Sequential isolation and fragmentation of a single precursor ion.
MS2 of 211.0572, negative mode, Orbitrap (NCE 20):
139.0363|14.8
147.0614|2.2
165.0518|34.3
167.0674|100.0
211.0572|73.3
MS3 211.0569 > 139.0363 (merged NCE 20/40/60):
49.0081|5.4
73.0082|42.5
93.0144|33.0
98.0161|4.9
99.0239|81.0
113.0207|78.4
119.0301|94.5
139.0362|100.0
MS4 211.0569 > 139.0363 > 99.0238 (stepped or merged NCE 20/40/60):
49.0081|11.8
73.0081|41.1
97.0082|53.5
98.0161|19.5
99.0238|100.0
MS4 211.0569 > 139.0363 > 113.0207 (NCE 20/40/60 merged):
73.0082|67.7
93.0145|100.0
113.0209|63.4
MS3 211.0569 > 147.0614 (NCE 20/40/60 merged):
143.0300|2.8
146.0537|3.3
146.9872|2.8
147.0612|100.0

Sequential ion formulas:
C11H9F2O2- -(C3H4O2)-> C8H5F2- -(F2H2)-> C8H3-
C11H9F2O2- -(C3H4O2)-> C8H5F2- -(C2H2)-> C6H3F2-
C11H9F2O2- -(CHFO2)-> C10H8F-
Question: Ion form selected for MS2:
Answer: [M-H]-
Question: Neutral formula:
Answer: C11H10F2O2
Question: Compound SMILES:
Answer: Fc1cc(C2(C)CC2C(=O)O)ccc1F
